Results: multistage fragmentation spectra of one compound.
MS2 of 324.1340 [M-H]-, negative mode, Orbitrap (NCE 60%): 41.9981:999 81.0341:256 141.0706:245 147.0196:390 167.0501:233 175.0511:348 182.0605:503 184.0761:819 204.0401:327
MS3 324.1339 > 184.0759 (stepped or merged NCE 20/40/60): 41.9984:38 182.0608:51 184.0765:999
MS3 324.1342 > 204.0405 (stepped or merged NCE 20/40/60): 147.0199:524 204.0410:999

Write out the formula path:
C18H18N3O3- -(C6H8N2O2)-> C12H10NO-
C18H18N3O3- -(C9H12)-> C9H6N3O3-
- MolecularFormula: C18H19N3O3
- Proposed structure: CNC(=O)c1cc(C(=O)NC2CC2)cn(Cc2ccccc2)c1=O
